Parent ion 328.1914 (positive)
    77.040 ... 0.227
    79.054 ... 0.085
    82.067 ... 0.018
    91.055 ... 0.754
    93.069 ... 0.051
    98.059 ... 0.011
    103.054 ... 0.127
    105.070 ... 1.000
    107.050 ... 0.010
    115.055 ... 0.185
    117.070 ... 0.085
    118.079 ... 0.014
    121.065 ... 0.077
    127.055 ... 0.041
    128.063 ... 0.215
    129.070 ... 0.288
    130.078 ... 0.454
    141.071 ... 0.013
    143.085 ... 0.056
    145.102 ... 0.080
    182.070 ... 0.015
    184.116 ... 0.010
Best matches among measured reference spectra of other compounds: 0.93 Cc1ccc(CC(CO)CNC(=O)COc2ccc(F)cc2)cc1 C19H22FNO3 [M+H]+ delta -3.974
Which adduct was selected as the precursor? [M+H]+
Provide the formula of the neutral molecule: C20H25NO3
Label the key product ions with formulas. 130.078 C10H10+, 105.070 C8H9+, 91.055 C7H7+
Candidate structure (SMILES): Cc1ccc(CC(CO)CNC(=O)COc2cccc(C)c2)cc1
Instrument: Bruker timsTOF Pro 2
Energy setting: 60 eV
CCS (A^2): 178.6
